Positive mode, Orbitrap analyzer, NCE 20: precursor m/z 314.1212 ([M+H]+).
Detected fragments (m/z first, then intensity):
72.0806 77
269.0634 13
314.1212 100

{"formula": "C18H19NO2S", "groups": "ketone; tertiary amine; benzene ring", "smiles": "c12ccccc1CC(=O)c1ccc(OCCN(C)C)cc1S2"}
